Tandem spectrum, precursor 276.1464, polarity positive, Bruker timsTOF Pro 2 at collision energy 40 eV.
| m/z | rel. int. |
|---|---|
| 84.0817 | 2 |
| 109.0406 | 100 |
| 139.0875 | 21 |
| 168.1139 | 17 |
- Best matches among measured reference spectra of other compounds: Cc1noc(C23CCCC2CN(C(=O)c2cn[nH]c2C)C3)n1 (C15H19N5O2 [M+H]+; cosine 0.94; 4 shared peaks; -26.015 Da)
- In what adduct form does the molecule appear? [M+H]+
- Anyone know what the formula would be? C13H17N5O2
- For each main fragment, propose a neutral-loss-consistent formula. 168.1139 C8H14N3O+, 139.0875 C7H11N2O+, 109.0406 C5H5N2O+
- Can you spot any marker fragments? 84.0817 = tetrahydropyridinium (piperidine type)
- Predicted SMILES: Cc1noc(C2CCCN(C(=O)c3cn[nH]c3C)C2)n1
